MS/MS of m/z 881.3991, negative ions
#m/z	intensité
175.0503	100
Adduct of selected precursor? [M-H]-
Q: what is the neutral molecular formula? C49H54N8O8
What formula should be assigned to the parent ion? C49H53N8O8-
Structure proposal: COCC1CC(c2ncc(-c3ccc4c(c3)COc3cc5c(ccc6[nH]c(C7CCC(C)N7C(=O)C(NC(=O)OC)C(C)C)nc65)cc3-4)[nH]2)N(C(=O)C(NC(=O)OC)c2ccccc2)C1
What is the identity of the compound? Velpatasvir
Instrument: Orbitrap ID-X
CE: NCE 30%
